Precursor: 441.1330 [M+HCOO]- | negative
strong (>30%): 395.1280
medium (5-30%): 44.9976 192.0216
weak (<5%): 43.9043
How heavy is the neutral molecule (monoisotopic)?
396.1353
Molecular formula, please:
C21H21ClN4O2
Give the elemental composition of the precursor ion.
C22H22ClN4O4-
Fragment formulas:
395.1280 C21H20ClN4O2-, 192.0216 C10H7ClNO-
Which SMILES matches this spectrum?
Cc1cc2cc(CNC(=O)NC3CC(=O)N(c4ccc(Cl)cc4)C3)ccc2[nH]1
Instrument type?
Orbitrap ID-X
Energy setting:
15% (normalized)
